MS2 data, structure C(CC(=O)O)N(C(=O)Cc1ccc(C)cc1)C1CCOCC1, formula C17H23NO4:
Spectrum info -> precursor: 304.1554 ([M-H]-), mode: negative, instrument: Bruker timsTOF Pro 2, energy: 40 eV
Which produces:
100.0744 37
172.0991 100
